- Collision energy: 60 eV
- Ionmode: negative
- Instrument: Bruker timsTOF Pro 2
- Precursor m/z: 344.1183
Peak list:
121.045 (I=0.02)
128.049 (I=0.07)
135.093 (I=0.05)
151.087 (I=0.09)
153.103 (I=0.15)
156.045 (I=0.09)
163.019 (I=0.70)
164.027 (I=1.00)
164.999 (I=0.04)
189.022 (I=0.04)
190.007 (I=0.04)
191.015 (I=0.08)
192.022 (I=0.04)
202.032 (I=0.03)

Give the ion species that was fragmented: [M-H]-. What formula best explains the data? C18H20ClN3O2. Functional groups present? amide, lactam, benzene ring, indole, piperazine, aryl chloride. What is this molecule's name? 4-(5-chloro-2-methyl-1H-indole-3-carbonyl)-decahydroquinoxalin-2-one. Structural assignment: Cc1[nH]c2ccc(Cl)cc2c1C(=O)N1CC(=O)NC2CCCCC21.
